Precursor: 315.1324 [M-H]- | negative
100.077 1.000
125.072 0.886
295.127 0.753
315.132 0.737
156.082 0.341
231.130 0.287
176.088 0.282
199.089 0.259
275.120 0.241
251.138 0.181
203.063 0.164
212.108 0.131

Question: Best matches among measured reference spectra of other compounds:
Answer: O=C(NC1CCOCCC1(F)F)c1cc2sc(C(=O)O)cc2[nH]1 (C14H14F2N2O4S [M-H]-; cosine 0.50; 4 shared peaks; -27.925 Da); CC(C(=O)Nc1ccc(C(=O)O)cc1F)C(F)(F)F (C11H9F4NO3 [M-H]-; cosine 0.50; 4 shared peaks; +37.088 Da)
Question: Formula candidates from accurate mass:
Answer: C15H19F3N2O2 (-0.6 ppm), C9H21FN4O7 (+0.8 ppm), C8H16F4N8O (+4.3 ppm), C14H25N2O2PS (+7.1 ppm), C11H15F3N8 (+7.9 ppm); 42 CHNOPSFCl formulas within 10 ppm
Question: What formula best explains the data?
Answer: C15H19F3N2O2
Question: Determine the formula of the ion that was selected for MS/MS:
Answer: C15H18F3N2O2-
Question: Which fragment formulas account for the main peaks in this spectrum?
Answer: 295.127 C15H17F2N2O2-; 125.072 C6H9N2O-; 100.077 C5H10NO-
Question: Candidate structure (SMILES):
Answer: CCC1(O)CN(C(=O)NC(Cc2ccccc2)C(F)(F)F)C1
Question: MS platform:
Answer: Bruker timsTOF Pro 2
Question: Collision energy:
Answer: 20/40/60 eV combined
Question: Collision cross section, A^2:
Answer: 167.0
